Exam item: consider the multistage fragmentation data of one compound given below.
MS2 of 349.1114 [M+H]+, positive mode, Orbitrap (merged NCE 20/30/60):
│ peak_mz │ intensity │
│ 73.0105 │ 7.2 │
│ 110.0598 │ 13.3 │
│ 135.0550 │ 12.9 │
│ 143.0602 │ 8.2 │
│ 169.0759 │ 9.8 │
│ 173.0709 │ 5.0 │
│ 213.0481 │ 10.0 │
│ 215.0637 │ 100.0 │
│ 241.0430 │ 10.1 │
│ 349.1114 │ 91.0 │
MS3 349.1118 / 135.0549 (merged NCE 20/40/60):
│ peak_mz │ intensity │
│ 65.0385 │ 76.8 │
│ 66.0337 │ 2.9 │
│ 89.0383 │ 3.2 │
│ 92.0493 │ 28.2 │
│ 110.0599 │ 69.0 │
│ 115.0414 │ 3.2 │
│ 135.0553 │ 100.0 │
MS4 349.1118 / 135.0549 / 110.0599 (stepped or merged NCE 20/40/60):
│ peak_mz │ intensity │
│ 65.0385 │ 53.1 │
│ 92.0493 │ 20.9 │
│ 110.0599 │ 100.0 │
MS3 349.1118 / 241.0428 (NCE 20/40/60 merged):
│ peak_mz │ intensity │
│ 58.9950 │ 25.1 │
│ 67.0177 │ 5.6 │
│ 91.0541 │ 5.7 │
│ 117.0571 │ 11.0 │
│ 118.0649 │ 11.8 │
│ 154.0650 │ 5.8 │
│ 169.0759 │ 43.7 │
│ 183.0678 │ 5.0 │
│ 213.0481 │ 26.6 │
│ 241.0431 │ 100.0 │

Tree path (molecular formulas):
C19H17N4OS+, minus C12H10N2S gives C7H7N2O+
C19H17N4OS+, minus C6H8N2 gives C13H9N2OS+
FORMULA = C19H16N4OS
SMILES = Cc1ccnc(NC(=O)c2sc3nc(-c4ccccc4)cn3c2C)c1
NAME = SDCCGSBI-0133601.P001
